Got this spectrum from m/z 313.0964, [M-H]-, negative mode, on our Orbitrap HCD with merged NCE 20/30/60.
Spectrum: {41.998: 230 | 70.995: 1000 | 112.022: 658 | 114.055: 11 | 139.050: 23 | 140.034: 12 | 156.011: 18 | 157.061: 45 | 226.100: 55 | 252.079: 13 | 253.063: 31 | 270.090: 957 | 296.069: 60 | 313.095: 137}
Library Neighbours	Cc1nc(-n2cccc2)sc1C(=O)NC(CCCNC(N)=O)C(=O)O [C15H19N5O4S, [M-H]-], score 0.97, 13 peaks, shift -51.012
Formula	C12H18N4O4S
Neutral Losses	H3N (ammonia) to 296.069; CHNO (isocyanic acid) to 270.090
Smiles	Cc1nc(C)c(C(=O)NC(CCCNC(N)=O)C(=O)O)s1
